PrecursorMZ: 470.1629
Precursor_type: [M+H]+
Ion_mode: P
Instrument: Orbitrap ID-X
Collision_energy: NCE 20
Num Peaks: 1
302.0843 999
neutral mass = 469.1559
candidate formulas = C20H25ClF5N3O2 (+0.2 ppm), C17H28F5NO6S (-0.3 ppm), C25H27NO6S (-0.6 ppm), C17H27Cl2F2N7O2 (-3.2 ppm); 141 CHNOPSFCl formulas within 5 ppm
formula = C25H27NO6S
precursor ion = C25H28NO6S+
fragments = 302.0843 C16H16NO3S+
groups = ester; ketone; methoxy; benzene ring; thiophene
smiles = COC(=O)C1=C(C)NC2=C(C(=O)CC(c3cccs3)C2)C1c1ccc(OC)c(OC)c1OC
